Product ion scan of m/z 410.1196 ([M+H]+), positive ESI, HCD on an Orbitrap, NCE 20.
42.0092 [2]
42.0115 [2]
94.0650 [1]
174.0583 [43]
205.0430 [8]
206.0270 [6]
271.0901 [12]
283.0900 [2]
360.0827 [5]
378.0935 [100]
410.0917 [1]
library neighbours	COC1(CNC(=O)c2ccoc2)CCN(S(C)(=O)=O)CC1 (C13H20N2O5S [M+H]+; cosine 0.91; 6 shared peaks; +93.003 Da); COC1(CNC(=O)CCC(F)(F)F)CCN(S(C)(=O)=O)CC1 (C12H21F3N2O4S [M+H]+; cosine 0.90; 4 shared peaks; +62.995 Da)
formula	C18H23N3O4S2
neutral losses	CH4O (methanol) to 378.0935
groups	amide, methoxy, sulfonamide, benzene ring, piperidine, thiazole
smiles	COC1(CNC(=O)c2csc(-c3ccccc3)n2)CCN(S(C)(=O)=O)CC1
